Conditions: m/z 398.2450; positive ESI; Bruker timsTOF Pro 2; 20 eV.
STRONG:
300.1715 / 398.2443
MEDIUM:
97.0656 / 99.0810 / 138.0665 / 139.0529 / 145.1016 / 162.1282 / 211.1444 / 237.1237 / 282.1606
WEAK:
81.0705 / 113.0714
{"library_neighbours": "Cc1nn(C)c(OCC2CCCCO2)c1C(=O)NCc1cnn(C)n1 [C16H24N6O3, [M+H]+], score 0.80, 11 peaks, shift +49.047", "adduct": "[M+H]+", "formula": "C23H31N3O3", "name": "1,3-dimethyl-5-[(oxan-2-yl)methoxy]-N-[(3-phenylcyclobutyl)methyl]-1H-pyrazole-4-carboxamide", "smiles": "Cc1nn(C)c(OCC2CCCCO2)c1C(=O)NCC1CC(c2ccccc2)C1"}
